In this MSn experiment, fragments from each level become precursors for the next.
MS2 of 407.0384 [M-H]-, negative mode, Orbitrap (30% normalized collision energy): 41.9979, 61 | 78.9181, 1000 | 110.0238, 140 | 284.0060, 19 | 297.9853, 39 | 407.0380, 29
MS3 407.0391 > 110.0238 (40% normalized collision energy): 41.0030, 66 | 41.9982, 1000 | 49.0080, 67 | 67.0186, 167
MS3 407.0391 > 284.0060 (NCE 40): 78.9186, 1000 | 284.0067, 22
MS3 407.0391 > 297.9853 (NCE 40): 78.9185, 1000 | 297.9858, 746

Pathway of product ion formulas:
C21H16BrN2O2- -(C16H12BrN)-> C5H4NO2-
C21H16BrN2O2- -(C6H5NO2)-> C15H11BrN-
Q: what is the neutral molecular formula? C21H17BrN2O2. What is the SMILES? O=C(NCC(c1ccc(Br)cc1)c1c[nH]c2ccccc12)c1ccco1.
